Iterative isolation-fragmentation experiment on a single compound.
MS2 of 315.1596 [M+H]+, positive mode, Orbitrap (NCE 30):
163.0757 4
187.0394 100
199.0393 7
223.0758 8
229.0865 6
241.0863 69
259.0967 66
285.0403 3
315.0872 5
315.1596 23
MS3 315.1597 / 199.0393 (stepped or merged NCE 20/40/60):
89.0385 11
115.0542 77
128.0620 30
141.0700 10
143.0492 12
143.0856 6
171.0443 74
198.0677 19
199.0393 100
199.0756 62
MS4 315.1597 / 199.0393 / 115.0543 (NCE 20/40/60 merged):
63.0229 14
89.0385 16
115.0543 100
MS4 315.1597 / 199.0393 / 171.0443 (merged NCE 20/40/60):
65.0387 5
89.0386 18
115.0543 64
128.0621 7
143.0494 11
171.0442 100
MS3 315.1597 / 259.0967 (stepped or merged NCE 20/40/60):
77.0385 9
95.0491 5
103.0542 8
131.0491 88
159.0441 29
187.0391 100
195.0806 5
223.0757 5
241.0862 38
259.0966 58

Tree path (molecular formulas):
C19H23O4+, minus C7H16O gives C12H7O3+, minus C3O3 gives C9H7+
C19H23O4+, minus C7H16O gives C12H7O3+, minus CO gives C11H7O2+
C19H23O4+, minus C4H8 gives C15H15O4+
Question: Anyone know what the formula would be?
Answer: C19H22O4
Question: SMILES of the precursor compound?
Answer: CC(C)=CCc1c2c(cc3ccc(=O)oc13)CC(C(C)(C)O)O2
